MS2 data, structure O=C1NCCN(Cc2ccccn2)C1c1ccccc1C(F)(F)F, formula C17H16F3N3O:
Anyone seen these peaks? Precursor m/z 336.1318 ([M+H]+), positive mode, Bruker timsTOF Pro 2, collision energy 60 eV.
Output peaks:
195.0733 : 21 [C10H9F2N2+]; 175.0670 : 10; 168.0534 : 16; 152.0311 : 24 [C8H4F2N+]; 149.0529 : 12; 148.0558 : 14; 135.0921 : 15 [C8H11N2+]; 134.0407 : 12; 121.0767 : 11; 106.0654 : 16 [C7H8N+]; 94.0647 : 13 [C6H8N+]; 92.0498 : 100 [C6H6N+]
CCS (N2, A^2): 168.1
